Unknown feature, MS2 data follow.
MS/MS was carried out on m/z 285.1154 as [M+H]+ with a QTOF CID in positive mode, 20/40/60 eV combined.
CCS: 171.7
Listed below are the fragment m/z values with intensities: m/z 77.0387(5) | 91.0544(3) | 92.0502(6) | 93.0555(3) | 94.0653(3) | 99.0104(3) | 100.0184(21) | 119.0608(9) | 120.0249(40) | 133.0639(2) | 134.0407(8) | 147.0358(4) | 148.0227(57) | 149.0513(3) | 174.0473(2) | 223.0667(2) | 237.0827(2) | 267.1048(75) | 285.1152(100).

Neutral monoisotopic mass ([M+H]+): 285.1154 - 1.0073 = 284.1081 Da
Of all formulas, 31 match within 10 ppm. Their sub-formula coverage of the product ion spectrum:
C15H13FN4O +2.8 ppm, 73%
C13H18FN2O2P -3.1 ppm, 43%
C8H21N4O3PS +3.3 ppm, 61%
C7H17FN6O3S +5.1 ppm, 59%
C12H17FN4OS -9.1 ppm, 63%
Result: C15H13FN4O explains the most MS/MS signal at +2.8 ppm, RDBE 11.
Working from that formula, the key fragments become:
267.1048 C15H12FN4+, loss of water (H2O)
147.0358 C8H4FN2+, loss of C7H10N2O
120.0249 C7H3FN+, loss of C8H11N3O
119.0608 C7H7N2+, loss of C8H7FN2O
100.0184 C7H2N+, loss of C8H12FN3O
77.0387 C6H5+, loss of C9H9FN4O; phenyl
Matched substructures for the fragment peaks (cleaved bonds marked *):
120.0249 *c1ccc(F)c(C#N)c1
119.0608 *c1[nH]nc(C2CC2)c1C
100.0184 *c1ccc(*)c(C#N)c1
Note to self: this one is Cc1c(C2CC2)n[nH]c1NC(=O)c1ccc(F)c(C#N)c1, C15H13FN4O.
